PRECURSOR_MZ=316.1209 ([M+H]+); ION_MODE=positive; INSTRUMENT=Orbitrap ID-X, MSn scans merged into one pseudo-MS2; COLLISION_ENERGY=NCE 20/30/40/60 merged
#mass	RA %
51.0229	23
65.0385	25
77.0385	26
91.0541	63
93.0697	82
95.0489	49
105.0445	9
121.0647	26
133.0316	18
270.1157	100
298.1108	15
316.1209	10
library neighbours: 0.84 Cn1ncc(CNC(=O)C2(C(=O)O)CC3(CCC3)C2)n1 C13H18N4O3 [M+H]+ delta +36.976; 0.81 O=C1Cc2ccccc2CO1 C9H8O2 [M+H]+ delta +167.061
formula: C14H21NO5S
precursor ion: C14H22NO5S+
fragments: 270.1157 C13H20NO3S+, 93.0697 C7H9+, 91.0541 C7H7+
groups: carboxylic acid; amide; sulfone
smiles: O=C(O)C1(C(=O)NCC2CCS(=O)(=O)C2)CC2(CCC2)C1
